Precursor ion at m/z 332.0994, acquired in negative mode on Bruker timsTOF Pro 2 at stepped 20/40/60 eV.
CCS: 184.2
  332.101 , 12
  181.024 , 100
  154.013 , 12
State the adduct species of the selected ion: [M-H]-. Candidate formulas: C12H17F2N5O2S (-1.3 ppm), C10H20FNO10 (-1.3 ppm), C15H16FN5OS (+2.2 ppm), C15H11N9O (-5.9 ppm), C11H25Cl2N3O2S (+6.7 ppm); 63 CHNOPSFCl formulas within 10 ppm. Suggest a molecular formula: C15H16FN5OS. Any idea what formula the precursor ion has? C15H15FN5OS-. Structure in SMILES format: Cc1cc2sc(NC(=O)NCCc3ccn(C)n3)nc2cc1F.
